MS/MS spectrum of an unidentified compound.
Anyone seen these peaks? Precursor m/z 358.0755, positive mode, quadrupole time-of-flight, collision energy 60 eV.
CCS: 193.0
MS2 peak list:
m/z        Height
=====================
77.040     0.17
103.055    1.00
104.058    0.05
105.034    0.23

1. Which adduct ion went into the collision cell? [M+H]+
2. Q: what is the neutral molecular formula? C18H15NO5S
3. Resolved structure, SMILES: CS(=O)(=O)c1cccc(C(=O)OCc2ncc(-c3ccccc3)o2)c1
